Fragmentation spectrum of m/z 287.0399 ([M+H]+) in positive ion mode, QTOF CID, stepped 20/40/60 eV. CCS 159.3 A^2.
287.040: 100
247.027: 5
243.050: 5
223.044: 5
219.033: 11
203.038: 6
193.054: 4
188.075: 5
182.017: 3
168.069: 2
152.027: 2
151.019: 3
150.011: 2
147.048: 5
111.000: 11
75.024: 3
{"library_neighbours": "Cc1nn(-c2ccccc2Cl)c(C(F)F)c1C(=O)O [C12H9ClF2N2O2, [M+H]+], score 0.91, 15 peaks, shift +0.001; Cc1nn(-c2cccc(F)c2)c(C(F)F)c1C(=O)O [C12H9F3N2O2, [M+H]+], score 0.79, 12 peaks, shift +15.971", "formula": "C12H9ClF2N2O2", "fragments": "247.027 C12H8ClN2O2+; 243.050 C11H10ClF2N2+; 193.054 C10H10ClN2+; 188.075 C11H9FN2+", "neutral_losses": "CO2 (carbon dioxide) to 243.050", "rdbe": "8", "smiles": "Cc1nn(-c2cccc(Cl)c2)c(C(F)F)c1C(=O)O"}
